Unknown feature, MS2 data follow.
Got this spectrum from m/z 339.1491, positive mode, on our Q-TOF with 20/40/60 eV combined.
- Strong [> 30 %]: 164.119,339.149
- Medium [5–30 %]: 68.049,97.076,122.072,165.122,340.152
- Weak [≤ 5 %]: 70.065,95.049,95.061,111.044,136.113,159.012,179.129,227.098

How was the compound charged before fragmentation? [M+H]+. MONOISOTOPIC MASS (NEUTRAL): 338.1413. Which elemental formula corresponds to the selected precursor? C15H23N4O3S+. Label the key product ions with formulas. 164.119 C9H14N3+, 122.072 C6H8N3+, 68.049 C4H6N+. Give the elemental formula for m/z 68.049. C4H6N+. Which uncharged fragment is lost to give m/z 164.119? C6H9NO3S. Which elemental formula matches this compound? C15H22N4O3S. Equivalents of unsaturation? 7. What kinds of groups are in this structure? sulfonamide; furan. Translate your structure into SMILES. Cc1cc(S(=O)(=O)NC2CCCn3nc(C(C)C)nc32)c(C)o1.
